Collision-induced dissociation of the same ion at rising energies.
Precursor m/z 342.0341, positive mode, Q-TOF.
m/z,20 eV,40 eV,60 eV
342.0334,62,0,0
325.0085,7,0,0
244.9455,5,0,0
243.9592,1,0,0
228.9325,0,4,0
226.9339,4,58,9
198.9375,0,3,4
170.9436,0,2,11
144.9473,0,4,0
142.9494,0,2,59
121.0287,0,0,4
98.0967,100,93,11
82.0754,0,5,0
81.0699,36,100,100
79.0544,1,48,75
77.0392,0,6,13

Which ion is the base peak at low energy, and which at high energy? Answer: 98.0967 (C6H12N+) and 81.0699 (C6H9+), respectively.
{"adduct": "[M+H]+", "fragments": "226.9339 C8H4BrO3+, 170.9436 C6H4BrO+, 98.0967 C6H12N+, 81.0699 C6H9+, 79.0544 C6H7+, 77.0392 C6H5+", "formula": "C14H16BrNO4", "smiles": "O=C(O)c1cc(Br)cc(C(=O)NCC2CCCC2O)c1"}
